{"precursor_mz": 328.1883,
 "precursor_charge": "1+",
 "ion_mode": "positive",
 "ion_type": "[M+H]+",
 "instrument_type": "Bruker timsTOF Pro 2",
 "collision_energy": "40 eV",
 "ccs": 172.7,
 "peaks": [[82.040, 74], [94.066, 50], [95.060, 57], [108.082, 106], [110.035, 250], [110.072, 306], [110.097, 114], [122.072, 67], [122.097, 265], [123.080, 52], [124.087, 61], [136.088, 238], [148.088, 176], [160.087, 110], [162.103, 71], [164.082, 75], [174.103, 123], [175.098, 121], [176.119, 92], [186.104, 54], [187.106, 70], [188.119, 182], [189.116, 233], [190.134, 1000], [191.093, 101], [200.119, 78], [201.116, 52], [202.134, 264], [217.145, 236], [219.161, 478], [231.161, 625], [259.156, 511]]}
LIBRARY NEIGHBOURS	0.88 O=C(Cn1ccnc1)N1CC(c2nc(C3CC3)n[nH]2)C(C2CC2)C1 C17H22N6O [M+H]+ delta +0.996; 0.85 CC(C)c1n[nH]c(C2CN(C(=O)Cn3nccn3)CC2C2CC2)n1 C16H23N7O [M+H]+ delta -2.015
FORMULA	C16H21N7O
GROUPS	amide, pyrrolidine
SMILES	O=C(Cn1cncn1)N1CC(c2nc(C3CC3)n[nH]2)C(C2CC2)C1
